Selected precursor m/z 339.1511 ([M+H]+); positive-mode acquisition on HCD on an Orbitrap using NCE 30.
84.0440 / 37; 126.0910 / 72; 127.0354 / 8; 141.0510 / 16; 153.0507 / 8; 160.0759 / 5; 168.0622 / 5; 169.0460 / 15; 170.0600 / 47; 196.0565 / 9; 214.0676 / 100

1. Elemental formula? C17H20F2N2O3
2. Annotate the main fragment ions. 214.0676 C10H10F2NO2+; 126.0910 C7H12NO+; 84.0440 C4H6NO+
3. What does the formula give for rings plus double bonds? 8
4. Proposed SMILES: C(C)(C)N1C(=O)CCC1C(=O)NC1(c2c(F)cccc2F)COC1
